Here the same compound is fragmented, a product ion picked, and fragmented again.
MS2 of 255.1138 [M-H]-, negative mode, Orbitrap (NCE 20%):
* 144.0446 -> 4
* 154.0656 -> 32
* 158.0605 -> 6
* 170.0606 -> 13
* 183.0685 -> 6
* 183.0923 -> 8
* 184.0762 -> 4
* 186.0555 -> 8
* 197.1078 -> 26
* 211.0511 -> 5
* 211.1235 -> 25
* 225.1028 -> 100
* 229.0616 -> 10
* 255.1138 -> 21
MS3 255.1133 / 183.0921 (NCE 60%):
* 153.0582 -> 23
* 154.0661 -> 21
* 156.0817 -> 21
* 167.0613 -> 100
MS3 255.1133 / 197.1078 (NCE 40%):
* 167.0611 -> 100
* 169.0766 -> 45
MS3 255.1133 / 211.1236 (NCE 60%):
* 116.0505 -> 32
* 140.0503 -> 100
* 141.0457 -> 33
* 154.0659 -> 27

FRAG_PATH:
C15H15N2O2-, minus C3H4O2 gives C12H11N2-
C15H15N2O2-, minus C2H2O2 gives C13H13N2-
C15H15N2O2-, minus CO2 gives C14H15N2-
From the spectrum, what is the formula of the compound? C15H16N2O2
Predicted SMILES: N1(CC)CCc2nc3ccccc3c(C(=O)O)c2C1
